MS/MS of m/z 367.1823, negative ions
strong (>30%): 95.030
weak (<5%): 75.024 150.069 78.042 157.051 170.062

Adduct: [M-H]-
Neutral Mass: 368.1900
Formula: C22H25FN2O2
Precursor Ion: C22H24FN2O2-
Smiles: CCN(C(=O)C(=O)NC(c1ccccc1)C1CC1)C(C)c1ccc(F)cc1
Instrument: Bruker timsTOF Pro 2
Collision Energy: 60 eV
Ccs: 190.2
